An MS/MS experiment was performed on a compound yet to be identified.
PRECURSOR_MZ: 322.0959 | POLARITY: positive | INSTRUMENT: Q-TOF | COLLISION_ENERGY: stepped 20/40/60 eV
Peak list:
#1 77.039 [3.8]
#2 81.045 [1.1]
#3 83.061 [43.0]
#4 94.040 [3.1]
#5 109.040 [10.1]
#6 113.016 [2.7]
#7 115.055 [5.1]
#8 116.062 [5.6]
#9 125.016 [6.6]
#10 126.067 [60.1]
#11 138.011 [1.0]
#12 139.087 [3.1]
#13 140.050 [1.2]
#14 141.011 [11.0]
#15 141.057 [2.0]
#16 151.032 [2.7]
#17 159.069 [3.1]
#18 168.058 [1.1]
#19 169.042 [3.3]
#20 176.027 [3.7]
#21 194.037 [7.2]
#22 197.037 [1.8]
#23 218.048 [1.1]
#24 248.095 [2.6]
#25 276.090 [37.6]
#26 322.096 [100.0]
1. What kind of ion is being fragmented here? [M+H]+
2. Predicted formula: C15H16ClN3O3
3. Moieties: carboxylic acid; amide; benzene ring; pyrazole; aryl chloride
4. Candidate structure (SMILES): CCC(NC(=O)c1ccnn1C)(C(=O)O)c1ccc(Cl)cc1
